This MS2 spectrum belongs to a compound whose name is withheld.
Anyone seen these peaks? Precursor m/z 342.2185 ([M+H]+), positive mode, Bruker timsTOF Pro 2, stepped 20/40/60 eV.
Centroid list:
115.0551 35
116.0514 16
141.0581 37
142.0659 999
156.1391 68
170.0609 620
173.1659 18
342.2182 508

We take [M+H]+, so the intact neutral weighs 342.2185 - 1.0073 = 341.2112 Da.
Candidate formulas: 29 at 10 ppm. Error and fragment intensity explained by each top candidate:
C20H27N3O2 +2.6 ppm, 99%
C10H25F2N9O2 +3.8 ppm, 40%
C15H28ClN7 +5.1 ppm, 35%
C13H32FN5S2 +8.5 ppm, 35%
C25H27N -9.2 ppm, 60%
The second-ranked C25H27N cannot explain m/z 170.0609, whereas C20H27N3O2 assigns it as C11H8NO+.
Fragment-based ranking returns C20H27N3O2; error = +2.6 ppm, RDBE = 9.
Can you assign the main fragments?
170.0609 C11H8NO+, loss of C9H20N2O
156.1391 C9H18NO+, loss of C11H10N2O
142.0659 C10H8N+, loss of C10H20N2O2
141.0581 C10H7N+, loss of C10H21N2O2
The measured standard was N-{[1-(2-methoxyethyl)piperidin-4-yl]methyl}-2-(quinolin-8-yl)acetamide (C20H27N3O2), SMILES COCCN1CCC(CNC(=O)Cc2cccc3cccnc23)CC1.
